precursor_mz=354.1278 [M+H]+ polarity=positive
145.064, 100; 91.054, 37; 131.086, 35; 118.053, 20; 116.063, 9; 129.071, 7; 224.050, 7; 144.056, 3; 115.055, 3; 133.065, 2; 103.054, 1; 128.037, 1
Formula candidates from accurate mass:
C19H19N3O2S (+2.1 ppm), C21H20ClNO2 (+6.4 ppm), C14H17F2N7S (-8.2 ppm); 80 CHNOPSFCl formulas within 10 ppm
Which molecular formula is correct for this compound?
C19H19N3O2S
Write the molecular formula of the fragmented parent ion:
C19H20N3O2S+
Annotate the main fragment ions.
144.056 C8H6N3+, 131.086 C10H11+, 129.071 C10H9+, 116.063 C9H8+, 91.054 C7H7+
How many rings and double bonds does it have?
12
Structure, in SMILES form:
CS(=O)(=O)c1ccc2ncnc(NC3CCCc4ccccc43)c2c1
Which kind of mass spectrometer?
Bruker timsTOF Pro 2
CE:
60 eV
CCS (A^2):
188.7
